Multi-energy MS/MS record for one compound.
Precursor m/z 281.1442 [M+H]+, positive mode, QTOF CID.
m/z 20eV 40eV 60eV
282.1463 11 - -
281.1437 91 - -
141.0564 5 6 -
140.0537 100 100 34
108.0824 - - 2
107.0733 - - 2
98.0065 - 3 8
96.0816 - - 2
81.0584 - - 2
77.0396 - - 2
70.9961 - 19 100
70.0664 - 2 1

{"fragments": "140.0537 C7H10NS+", "formula": "C13H20N4OS", "name": "5-(2-methylpropyl)-N-{[2-(propan-2-yl)-1,3-thiazol-4-yl]methyl}-1,3,4-oxadiazol-2-amine", "smiles": "CC(C)Cc1nnc(NCc2csc(C(C)C)n2)o1"}
